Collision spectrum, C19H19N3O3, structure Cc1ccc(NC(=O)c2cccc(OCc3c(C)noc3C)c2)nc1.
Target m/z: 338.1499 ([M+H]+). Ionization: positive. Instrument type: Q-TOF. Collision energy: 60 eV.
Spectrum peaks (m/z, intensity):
strong (>30%): 121.0292 108.0689 93.0342 92.0502
medium (5-30%): 199.0871 107.0606 92.0265 65.0395
CCS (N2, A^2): 175.1
